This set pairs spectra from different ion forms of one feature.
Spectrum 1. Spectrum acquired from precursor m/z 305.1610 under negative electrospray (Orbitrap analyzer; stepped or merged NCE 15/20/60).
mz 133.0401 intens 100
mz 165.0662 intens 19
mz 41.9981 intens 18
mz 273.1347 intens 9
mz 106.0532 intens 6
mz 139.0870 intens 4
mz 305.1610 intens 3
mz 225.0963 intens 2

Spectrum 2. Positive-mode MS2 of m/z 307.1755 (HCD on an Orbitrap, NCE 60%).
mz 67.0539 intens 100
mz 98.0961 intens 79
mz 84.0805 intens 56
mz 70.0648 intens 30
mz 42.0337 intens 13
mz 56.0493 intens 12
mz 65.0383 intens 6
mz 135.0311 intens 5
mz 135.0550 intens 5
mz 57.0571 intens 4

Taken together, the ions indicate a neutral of 306.1683 from 305.1610 as [M-H]-; 306.1682 from 307.1755 as [M+H]+.
formula: C15H22N4O3
fragments: from the [M-H]- precursor, 273.1347 C14H17N4O2-, 165.0662 C8H9N2O2-, 133.0401 C7H5N2O-, 106.0532 C6H6N2-, 41.9981 CNO-
smiles: c1ccc(NC(=O)OC)cc1NC(=O)NCC1(NC)CCC1
